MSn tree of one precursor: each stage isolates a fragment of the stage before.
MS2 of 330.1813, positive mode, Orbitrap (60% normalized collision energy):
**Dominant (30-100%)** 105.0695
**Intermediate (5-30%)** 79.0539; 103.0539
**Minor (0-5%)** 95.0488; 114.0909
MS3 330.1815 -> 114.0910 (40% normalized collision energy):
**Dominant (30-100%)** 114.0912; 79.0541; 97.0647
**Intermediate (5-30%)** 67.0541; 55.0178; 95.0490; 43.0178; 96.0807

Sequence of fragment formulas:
C18H24N3O3+ -(C12H12N2O2)-> C6H12NO+
1. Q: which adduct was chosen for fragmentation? [M+H]+
2. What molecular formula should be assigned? C18H23N3O3
3. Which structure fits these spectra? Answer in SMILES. Cc1ccccc1CNC1CC(Cn2cc(C(=O)O)cn2)CC1O
